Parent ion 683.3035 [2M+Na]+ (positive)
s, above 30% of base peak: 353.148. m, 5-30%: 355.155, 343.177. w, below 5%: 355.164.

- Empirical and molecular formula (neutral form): C18H22N2O4
- Instrument: Bruker timsTOF Pro 2
- Energy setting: 20 eV
- CCS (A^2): 263.0
